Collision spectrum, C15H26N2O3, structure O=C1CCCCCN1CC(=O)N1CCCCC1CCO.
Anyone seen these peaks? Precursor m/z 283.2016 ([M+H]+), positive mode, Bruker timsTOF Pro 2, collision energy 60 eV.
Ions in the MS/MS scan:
[67.0547, 0.026]
[69.0695, 0.025]
[70.0654, 0.048]
[79.0543, 0.028]
[81.0707, 0.066]
[84.0810, 0.251]
[98.0972, 1.000]
[112.1131, 0.203]
[126.0921, 0.104]
CCS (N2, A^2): 163.5
